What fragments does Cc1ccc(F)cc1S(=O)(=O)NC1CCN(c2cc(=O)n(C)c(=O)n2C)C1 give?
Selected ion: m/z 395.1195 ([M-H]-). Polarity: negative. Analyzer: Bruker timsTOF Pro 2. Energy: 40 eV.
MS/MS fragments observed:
**>30%** 188.0179
**5-30%** 109.0459	124.0566	173.0072	228.0499	395.1195
**<5%** 178.0617
CCS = 190.3
